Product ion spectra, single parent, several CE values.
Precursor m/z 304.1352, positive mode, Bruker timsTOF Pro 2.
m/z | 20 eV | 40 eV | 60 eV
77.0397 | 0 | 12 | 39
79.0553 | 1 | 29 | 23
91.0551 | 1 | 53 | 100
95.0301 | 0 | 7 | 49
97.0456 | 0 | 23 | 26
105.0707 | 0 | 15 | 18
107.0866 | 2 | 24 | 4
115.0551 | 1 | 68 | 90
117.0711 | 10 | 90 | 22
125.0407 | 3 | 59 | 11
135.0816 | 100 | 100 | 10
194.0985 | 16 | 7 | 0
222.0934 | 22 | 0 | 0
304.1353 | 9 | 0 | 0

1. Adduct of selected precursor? [M+H]+
2. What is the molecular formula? C17H18FNO3
3. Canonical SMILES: Cc1ccc(C2CCCN2C(=O)COc2ccccc2F)o1
